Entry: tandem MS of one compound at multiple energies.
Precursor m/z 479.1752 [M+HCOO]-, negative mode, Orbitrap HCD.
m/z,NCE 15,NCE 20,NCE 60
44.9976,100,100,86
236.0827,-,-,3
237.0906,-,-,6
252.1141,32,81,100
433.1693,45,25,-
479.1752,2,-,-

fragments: 433.1693 C24H25N4O2S-; 252.1141 C15H14N3O-
formula: C24H26N4O2S
smiles: CC(C)c1ccc(-c2cc3c(=O)n(CCC(=O)NCCc4cccs4)ccn3n2)cc1
